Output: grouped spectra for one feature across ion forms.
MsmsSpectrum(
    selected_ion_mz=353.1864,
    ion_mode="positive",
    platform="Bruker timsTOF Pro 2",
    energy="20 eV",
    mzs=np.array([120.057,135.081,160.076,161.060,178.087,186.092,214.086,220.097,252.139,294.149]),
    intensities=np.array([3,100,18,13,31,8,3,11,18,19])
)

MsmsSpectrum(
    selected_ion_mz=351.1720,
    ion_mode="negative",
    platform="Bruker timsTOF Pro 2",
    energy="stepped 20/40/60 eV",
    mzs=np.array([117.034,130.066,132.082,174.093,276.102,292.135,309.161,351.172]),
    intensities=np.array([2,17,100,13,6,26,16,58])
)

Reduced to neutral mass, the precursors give 352.1791 from 353.1864 as [M+H]+, 352.1793 from 351.1720 as [M-H]-.
Proposed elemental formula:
C21H24N2O3
Key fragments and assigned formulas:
from the [M+H]+ precursor, 294.149 C19H20NO2+, 252.139 C17H18NO+, 178.087 C10H12NO2+, 160.076 C10H10NO+, 135.081 C9H11O+
Name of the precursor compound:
N-(2,3-dihydro-1H-inden-5-yl)-3-acetamido-3-(4-methoxyphenyl)propanamide
Proposed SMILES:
c1(NC(=O)CC(NC(C)=O)c2ccc(OC)cc2)ccc2c(c1)CCC2
